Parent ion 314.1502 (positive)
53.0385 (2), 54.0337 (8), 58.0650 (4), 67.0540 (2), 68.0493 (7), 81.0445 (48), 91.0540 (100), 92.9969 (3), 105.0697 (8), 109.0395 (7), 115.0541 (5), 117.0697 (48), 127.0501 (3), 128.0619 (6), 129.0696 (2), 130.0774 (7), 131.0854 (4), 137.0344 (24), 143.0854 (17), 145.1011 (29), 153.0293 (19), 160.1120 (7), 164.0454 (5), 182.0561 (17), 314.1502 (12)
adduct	[M+H]+
formula	C17H19N3O3
smiles	C1(Cc2ccccc2)CCN(C(=O)c2cc(C(=O)O)nn2C)C1
instrument	Orbitrap ID-X
collision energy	NCE 60%
